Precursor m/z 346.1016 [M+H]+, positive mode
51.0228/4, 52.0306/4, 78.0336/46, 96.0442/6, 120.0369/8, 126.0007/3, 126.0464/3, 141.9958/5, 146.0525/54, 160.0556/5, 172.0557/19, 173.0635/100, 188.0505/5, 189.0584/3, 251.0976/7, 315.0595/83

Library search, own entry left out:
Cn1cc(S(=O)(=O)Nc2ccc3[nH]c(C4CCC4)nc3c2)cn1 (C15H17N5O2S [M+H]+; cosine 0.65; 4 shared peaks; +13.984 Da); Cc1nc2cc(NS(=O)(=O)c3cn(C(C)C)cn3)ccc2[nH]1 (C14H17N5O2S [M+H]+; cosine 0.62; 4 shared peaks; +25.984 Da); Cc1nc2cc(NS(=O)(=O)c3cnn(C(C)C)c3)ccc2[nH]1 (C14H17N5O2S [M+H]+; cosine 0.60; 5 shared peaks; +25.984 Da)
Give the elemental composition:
C17H16FN3O2S
Which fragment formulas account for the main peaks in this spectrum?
315.0595 C16H12FN2O2S+; 172.0557 C11H7FN+; 160.0556 C10H7FN+; 141.9958 C5H4NO2S+; 78.0336 C5H4N+
Neutral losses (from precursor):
CH5N (methylamine) to 315.0595
What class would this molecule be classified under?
Organoheterocyclic compounds > Pyrroles > Substituted pyrroles
Enter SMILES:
C(NC)c1cc(-c2ccccc2F)n(S(=O)(=O)c2cccnc2)c1
Q: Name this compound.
Vonoprazan
Which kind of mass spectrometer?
Orbitrap ID-X, MSn scans merged into one pseudo-MS2
Energy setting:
stepped or merged NCE 15/20/40/60
